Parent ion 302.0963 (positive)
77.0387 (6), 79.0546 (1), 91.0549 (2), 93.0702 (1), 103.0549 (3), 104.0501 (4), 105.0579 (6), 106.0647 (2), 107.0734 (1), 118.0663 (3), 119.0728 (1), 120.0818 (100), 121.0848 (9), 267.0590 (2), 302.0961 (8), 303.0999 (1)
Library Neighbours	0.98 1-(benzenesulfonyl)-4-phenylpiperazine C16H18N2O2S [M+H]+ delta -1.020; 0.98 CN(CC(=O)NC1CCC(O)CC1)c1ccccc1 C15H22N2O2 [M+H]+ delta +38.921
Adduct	[M+H]+
Formula	C15H15N3O2S
Fragments	120.0818 C8H10N+; 118.0663 C8H8N+; 105.0579 C7H7N+; 104.0501 C7H6N+; 77.0387 C6H5+
Smiles	c1cccc(N(C)CC2=Nc3ccccc3S(=O)(=O)N2)c1
Instrument	Bruker timsTOF Pro 2
Collision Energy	20/40/60 eV combined
Ccs	170.9
